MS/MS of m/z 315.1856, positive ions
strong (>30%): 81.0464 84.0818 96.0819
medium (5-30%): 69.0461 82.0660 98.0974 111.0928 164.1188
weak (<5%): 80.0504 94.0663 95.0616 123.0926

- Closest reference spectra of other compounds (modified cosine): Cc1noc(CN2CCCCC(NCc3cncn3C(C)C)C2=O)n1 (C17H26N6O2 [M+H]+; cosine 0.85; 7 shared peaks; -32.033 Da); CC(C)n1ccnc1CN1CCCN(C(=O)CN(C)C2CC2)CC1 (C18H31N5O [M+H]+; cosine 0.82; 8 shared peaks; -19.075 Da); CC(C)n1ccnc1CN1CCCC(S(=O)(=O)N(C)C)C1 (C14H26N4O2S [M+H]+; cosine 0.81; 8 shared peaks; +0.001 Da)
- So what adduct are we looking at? [M+H]+
- Proposed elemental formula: C14H26N4O2S
- What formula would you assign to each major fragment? 98.0974 C6H12N+; 96.0819 C6H10N+; 84.0818 C5H10N+
- rdbe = 4
- 2D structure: CC(C)n1cncc1CN1CCCC(S(=O)(=O)N(C)C)C1
- Instrument: Bruker timsTOF Pro 2
- CE: 60 eV
- CCS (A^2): 169.8
